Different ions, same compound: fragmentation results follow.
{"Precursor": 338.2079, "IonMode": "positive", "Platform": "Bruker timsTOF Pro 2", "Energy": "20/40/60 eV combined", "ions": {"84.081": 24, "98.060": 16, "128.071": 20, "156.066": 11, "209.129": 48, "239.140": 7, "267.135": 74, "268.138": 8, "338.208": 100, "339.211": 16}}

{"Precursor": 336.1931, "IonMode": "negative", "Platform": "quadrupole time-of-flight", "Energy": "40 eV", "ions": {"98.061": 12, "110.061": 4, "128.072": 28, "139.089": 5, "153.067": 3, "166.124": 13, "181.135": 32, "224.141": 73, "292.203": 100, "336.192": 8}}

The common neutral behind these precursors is 337.2006 from 338.2079 as [M+H]+; 337.2004 from 336.1931 as [M-H]-.
1. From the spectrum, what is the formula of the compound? C17H27N3O4
2. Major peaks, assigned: from the [M-H]- precursor, 292.203 C16H26N3O2-, 224.141 C11H18N3O2-, 181.135 C10H17N2O-, 166.124 C10H16NO-, 128.072 C6H10NO2-
3. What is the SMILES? CC1(C(=O)O)CCN(C(=O)C2CCCN(C(=O)N3CCCC3)C2)C1
